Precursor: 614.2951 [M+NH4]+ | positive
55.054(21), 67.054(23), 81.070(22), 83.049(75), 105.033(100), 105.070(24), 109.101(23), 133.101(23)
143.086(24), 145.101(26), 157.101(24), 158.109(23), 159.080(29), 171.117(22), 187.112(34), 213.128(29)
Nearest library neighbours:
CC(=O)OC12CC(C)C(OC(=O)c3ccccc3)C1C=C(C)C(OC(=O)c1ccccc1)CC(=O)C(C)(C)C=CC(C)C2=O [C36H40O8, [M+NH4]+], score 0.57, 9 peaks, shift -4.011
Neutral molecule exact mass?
596.2621
Empirical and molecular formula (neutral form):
C33H40O10
Note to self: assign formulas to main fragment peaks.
159.080 C11H11O+; 133.101 C10H13+; 105.070 C8H9+; 105.033 C7H5O+; 83.049 C5H7O+; 55.054 C4H7+
Diagnostic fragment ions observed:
105.033 = benzoyl
Detected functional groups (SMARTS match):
ester, ketone, benzene ring
Inferred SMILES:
CC(=O)OC1C(C)=CC(=O)C(OC(C)=O)C(C)(C)C=CC(C)C(=O)C2(OC(C)=O)CC(C)C(OC(=O)c3ccccc3)C12
Instrument:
Orbitrap ID-X
Collision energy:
NCE 60%
